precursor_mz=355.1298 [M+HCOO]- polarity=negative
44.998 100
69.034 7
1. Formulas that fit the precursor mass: C18H18N2O3 (-0.5 ppm), C6H18F4N8S (+1.5 ppm), C10H22N4O5S (+1.6 ppm); 20 CHNOPSFCl formulas within 5 ppm
2. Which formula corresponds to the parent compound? C18H18N2O3
3. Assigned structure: Cc1noc(C)c1CC(=O)NCc1ccc(-c2ccoc2)cc1
4. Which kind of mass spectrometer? Orbitrap ID-X
5. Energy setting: NCE 60
